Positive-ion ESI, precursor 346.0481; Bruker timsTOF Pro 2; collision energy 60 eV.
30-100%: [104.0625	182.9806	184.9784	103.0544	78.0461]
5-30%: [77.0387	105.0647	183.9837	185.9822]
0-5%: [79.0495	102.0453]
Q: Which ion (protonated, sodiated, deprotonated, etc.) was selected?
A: [M+H]+
Q: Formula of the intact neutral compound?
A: C14H20BrNO2S
Q: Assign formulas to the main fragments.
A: 182.9806 C8H8Br+, 104.0625 C8H8+, 103.0544 C8H7+, 78.0461 C6H6+, 77.0387 C6H5+
Q: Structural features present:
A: sulfone, secondary amine, benzene ring, aryl bromide
Q: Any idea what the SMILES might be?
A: Cc1cc(CNCC2(CS(C)(=O)=O)CC2)ccc1Br
